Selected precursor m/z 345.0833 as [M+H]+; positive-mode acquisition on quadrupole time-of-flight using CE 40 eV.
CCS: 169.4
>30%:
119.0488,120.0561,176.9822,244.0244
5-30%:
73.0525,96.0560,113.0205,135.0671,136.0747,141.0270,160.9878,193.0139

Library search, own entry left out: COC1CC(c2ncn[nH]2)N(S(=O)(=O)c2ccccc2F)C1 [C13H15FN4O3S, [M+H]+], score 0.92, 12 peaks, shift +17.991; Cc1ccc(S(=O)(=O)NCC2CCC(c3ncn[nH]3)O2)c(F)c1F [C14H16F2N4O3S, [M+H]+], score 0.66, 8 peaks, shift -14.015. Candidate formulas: C13H20ClF2O4P (+1.3 ppm), C13H14F2N4O3S (+1.6 ppm), C9H14F2N4O8 (-5.7 ppm); 113 CHNOPSFCl formulas within 10 ppm. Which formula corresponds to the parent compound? C13H14F2N4O3S. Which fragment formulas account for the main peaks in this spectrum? 244.0244 C10H8F2NO2S+, 176.9822 C6H3F2O2S+, 160.9878 C6H3F2OS+, 120.0561 C6H6N3+, 113.0205 C6H3F2+, 96.0560 C4H6N3+. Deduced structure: Fc1cccc(S(=O)(=O)N2CC(OC)CC2c2ncn[nH]2)c1F.
